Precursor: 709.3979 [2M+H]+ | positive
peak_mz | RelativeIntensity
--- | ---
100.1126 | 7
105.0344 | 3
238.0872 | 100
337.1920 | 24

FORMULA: C21H26N2O3
PRECURSOR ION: C42H53N4O6+
DIAGNOSTIC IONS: 105.0344 = benzoyl
GROUPS: amide, alcohol, benzene ring
SMILES: CCN(CC(C)(C)O)C(=O)c1ccc(C)c(NC(=O)c2ccccc2)c1
INSTRUMENT: Bruker timsTOF Pro 2
COLLISION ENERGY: 60 eV
CCS: 265.4
